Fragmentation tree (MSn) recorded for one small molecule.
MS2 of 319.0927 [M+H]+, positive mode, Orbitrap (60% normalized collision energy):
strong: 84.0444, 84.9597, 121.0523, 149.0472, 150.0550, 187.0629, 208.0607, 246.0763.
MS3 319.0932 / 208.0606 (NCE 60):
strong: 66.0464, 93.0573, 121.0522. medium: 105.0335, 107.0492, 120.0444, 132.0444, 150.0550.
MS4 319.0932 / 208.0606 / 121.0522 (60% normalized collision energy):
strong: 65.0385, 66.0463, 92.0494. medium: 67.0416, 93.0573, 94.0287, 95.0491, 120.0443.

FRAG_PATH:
C15H15N2O6+, minus C5H5NO2 gives C10H10NO4+, minus C3H3O3 gives C7H7NO+
FORMULA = C15H14N2O6
SMILES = C1(=O)NC(=O)CCC1N1Cc2c(OCC(=O)O)cccc2C1=O
